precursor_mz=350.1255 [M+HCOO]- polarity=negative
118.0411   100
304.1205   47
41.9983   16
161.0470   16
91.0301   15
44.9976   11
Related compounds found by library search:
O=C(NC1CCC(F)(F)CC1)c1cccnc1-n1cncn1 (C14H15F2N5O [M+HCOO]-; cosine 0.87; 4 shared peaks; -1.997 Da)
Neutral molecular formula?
C17H15N5O
Indicative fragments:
41.9983 = cyanate
Predicted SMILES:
O=C(NCCc1c[nH]c2ccccc12)c1ccc2nccn2n1
Instrument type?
Orbitrap ID-X, MSn scans merged into one pseudo-MS2
Collision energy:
stepped or merged NCE 15/20/40/60
